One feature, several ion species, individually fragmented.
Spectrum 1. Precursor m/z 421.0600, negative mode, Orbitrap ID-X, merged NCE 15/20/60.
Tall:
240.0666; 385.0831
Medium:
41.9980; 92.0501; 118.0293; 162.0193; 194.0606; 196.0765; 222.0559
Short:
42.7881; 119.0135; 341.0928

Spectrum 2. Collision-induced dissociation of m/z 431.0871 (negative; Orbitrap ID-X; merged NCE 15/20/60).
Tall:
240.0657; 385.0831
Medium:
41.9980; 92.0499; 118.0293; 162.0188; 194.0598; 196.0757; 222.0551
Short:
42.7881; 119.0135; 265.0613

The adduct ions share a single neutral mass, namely 386.0906 from 421.0600 as [M+Cl]-, 386.0889 from 431.0871 as [M+HCOO]-.
Q: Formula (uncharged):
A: C22H14N2O5
Q: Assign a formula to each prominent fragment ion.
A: from the [M+HCOO]- precursor, 385.0831 C22H13N2O5-; 240.0657 C14H10NO3-; 222.0551 C14H8NO2-; 162.0188 C8H4NO3-; 92.0499 C6H6N-
Q: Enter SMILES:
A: O=C(O)c1cccc(NC(=O)c2ccc3c(c2)C(=O)N(c2ccccc2)C3=O)c1
